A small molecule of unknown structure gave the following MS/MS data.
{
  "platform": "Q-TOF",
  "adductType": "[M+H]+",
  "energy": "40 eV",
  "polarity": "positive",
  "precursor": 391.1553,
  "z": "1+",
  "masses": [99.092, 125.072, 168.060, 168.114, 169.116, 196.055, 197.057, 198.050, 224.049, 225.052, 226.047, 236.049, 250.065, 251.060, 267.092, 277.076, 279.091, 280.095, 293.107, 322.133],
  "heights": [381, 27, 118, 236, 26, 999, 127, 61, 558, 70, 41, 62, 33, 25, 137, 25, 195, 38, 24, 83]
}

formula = C17H22N6O3S
smiles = O=C(Cc1csc(N2CCCNC2=O)n1)N1CCN(Cc2ccon2)CC1
